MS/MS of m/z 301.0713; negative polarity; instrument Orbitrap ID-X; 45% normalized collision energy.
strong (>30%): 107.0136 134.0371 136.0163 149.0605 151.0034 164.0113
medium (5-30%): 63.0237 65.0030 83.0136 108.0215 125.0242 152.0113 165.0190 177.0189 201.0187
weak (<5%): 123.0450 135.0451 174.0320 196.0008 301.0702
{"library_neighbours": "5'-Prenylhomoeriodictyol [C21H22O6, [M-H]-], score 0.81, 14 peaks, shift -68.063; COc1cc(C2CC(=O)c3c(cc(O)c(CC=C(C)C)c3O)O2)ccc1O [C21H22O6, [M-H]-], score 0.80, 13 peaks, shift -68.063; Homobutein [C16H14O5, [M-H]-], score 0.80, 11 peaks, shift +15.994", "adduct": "[M-H]-", "formula": "C16H14O6", "precursor_ion": "C16H13O6-", "rdbe": "10", "class": "O-methylated flavonoids", "np_class": "Shikimates and Phenylpropanoids; Flavonoids", "smiles": "COc1cc(C2CC(=O)c3c(O)cc(O)cc3O2)ccc1O", "name": "Homoeriodictyol"}
